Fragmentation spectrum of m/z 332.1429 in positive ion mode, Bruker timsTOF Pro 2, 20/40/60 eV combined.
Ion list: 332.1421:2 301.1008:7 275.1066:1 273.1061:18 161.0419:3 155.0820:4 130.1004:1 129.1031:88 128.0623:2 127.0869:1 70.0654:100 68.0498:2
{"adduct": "[M+H]+", "neutral_losses": "CH5N (methylamine) to 301.1008", "formula": "C17H21N3O2S", "smiles": "CNC(=O)C1CCCN1C(=O)NCCc1csc2ccccc12"}
